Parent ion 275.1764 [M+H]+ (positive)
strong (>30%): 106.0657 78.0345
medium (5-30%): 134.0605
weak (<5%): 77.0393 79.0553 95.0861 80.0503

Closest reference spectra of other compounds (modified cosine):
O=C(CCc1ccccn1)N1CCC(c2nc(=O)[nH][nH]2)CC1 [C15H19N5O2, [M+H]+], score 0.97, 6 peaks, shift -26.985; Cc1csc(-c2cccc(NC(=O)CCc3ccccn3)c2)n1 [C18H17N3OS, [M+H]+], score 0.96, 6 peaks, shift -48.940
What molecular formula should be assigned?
C16H22N2O2
Note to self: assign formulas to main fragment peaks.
134.0605 C8H8NO+; 106.0657 C7H8N+; 78.0345 C5H4N+
Annotation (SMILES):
C1CCC2OCCC12CNC(=O)CCc1ccccn1
Name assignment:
rac-N-{[(3aR,6aR)-hexahydro-2H-cyclopenta[b]furan-3a-yl]methyl}-3-(pyridin-2-yl)propanamide
Which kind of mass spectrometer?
Bruker timsTOF Pro 2
Collision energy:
60 eV
